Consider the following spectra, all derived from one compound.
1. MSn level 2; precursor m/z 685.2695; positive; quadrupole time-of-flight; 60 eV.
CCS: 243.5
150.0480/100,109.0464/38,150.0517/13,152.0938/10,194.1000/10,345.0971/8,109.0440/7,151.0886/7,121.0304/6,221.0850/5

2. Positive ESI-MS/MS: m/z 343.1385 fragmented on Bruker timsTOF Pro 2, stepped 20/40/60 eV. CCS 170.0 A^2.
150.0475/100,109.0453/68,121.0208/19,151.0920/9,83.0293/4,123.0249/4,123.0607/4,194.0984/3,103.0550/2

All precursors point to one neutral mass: 342.1311 from 685.2695 as [2M+H]+, 342.1312 from 343.1385 as [M+H]+.
Proposed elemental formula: C15H17F3N4O2. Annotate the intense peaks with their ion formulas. from the [2M+H]+ precursor, 150.0480 C4H6F2N3O+, 109.0440 C7H6F+. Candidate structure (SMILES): CC(C)(CNC(=O)NCc1nc(C(F)F)no1)c1ccc(F)cc1.
